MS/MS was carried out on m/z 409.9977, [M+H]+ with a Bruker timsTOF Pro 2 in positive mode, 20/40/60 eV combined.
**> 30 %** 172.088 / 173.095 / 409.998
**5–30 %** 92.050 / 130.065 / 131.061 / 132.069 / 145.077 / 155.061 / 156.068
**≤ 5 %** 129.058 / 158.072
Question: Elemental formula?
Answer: C16H13BrFN3O2S
Question: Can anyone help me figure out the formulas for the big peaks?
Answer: 156.068 C10H8N2+
Question: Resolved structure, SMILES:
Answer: Cc1cc(NS(=O)(=O)c2ccc(Br)c(F)c2)n(-c2ccccc2)n1
